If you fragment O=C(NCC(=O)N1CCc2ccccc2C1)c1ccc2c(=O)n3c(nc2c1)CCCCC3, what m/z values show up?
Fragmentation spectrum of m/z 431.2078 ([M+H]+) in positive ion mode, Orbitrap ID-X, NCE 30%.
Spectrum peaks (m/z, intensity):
134.096 100 C9H12N+
241.097 43 C14H13N2O2+
270.124 26 C15H16N3O2+
298.119 19 C16H16N3O3+
